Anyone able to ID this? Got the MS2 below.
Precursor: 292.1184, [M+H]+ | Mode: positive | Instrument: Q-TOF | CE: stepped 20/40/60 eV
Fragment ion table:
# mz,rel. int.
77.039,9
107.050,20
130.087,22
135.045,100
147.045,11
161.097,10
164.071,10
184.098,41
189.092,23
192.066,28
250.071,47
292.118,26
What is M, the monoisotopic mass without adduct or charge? 291.1107. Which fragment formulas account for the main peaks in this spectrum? 250.071 C12H12NO5+; 184.098 C9H14NO3+; 135.045 C8H7O2+. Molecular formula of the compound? C15H17NO5. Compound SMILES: O=C(O)CN(CC1CC1)C(=O)C1COc2ccccc2O1.
